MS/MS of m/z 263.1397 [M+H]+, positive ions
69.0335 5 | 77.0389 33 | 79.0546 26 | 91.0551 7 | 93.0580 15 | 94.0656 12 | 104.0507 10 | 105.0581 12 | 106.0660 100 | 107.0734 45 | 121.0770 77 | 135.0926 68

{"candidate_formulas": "C11H19FN2O4 (-1.8 ppm), C14H18N2O3 (+2.6 ppm), C8H19N6O2P (+6.5 ppm), C9H18F4N2O2 (+7.6 ppm); 13 CHNOPSFCl formulas within 10 ppm", "formula": "C14H18N2O3", "fragments": "135.0926 C8H11N2+, 121.0770 C7H9N2+, 107.0734 C7H9N+, 106.0660 C7H8N+, 105.0581 C7H7N+, 104.0507 C7H6N+, 91.0551 C7H7+, 77.0389 C6H5+", "diagnostic_ions": "77.0389 = phenyl", "smiles": "c1(C)ccc(NC(=O)C2CC2)cc1NCC(=O)OC", "instrument": "Bruker timsTOF Pro 2", "collision_energy": "60 eV", "ccs": "163.4"}
